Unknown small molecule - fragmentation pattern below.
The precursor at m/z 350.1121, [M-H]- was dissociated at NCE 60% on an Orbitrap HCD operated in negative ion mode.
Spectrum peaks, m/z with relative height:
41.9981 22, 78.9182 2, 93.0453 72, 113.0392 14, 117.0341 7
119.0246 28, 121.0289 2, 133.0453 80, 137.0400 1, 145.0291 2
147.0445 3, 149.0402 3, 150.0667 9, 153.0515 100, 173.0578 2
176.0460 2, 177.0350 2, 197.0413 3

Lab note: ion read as [M-H]-, so M = 350.1121 + 1.0073 = 351.1194 Da.
Accurate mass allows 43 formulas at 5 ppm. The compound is C17H16F3N3O2 (-0.2 ppm, 10 rings plus double bonds).
Can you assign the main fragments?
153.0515 C9H7F2-, loss of C8H8FN3O2
133.0453 C9H6F-, loss of C8H9F2N3O2
119.0246 C6H3N2O-, loss of C11H12F3NO
93.0453 C5H5N2-, loss of C12H10F3NO2
41.9981 CNO-, loss of C16H15F3N2O; cyanate
Solution: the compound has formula C17H16F3N3O2 and SMILES CNC(=O)c1ccc(NC(=O)C(C)c2ccc(C(F)(F)F)cc2)nc1.
